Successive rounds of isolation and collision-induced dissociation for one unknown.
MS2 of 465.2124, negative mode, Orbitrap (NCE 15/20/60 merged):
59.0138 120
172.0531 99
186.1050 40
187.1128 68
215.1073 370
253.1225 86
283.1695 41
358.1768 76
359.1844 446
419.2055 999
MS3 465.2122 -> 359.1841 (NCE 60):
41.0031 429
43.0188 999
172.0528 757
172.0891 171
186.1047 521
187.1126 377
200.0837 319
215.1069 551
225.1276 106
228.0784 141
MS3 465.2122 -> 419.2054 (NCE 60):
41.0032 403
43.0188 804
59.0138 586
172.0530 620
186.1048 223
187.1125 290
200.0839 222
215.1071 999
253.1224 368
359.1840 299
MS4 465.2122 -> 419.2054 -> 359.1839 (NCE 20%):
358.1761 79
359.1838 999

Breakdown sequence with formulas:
C24H33O9- -(C3H6O4)-> C21H27O5-
C24H33O9- -(CH2O2)-> C23H31O7- -(C2H4O2)-> C21H27O5-
Question: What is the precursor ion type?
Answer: [M+HCOO]-
Question: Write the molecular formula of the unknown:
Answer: C23H32O7
Question: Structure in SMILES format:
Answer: COC(=O)C1(C)CCC(O)C2(C)c3cc(O)c(C(C)C)cc3C(O)C(OC(C)=O)C12
